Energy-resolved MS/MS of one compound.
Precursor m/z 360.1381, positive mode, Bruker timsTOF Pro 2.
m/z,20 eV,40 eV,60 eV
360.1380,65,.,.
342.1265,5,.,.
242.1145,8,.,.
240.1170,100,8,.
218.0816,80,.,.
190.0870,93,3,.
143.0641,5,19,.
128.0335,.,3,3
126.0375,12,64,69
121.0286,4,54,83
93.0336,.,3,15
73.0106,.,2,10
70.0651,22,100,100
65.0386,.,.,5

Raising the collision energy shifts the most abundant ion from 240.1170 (C11H18N3OS+) to 70.0651 (C4H8N+).
{"adduct": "[M+H]+", "fragments": "240.1170 C11H18N3OS+; 218.0816 C12H12NO3+; 190.0870 C11H12NO2+; 143.0641 C6H11N2S+; 126.0375 C6H8NS+; 121.0286 C7H5O2+; 93.0336 C6H5O+; 70.0651 C4H8N+", "formula": "C18H21N3O3S", "smiles": "Cc1csc(C(C)NC(=O)C2CCCN2C(=O)c2ccccc2O)n1"}
